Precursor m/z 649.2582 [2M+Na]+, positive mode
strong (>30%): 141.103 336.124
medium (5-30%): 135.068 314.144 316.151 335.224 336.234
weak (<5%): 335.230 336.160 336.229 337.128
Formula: C16H16FN5O
Groups: alcohol, benzene ring, pyrrolidine, aryl fluoride
Smiles: Cc1nnc2ccc(N3CC(O)CC3c3cccc(F)c3)nn12
Instrument: Bruker timsTOF Pro 2
Collision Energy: stepped 20/40/60 eV
Ccs: 278.2
